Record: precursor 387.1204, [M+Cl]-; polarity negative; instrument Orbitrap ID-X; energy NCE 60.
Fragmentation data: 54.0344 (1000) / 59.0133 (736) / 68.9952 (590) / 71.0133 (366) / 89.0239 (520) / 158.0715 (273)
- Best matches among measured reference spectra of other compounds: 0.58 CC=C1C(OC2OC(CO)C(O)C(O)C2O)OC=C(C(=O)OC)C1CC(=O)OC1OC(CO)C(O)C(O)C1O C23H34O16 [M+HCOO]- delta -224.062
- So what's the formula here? C17H19F3N4O
- Which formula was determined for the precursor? C17H19ClF3N4O-
- Assign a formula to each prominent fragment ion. 68.9952 CF3-
- Degree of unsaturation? 9
- What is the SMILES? c1cncc(-c2cc(C(=O)NC3(C(F)(F)F)CCCCC3)n(C)n2)c1
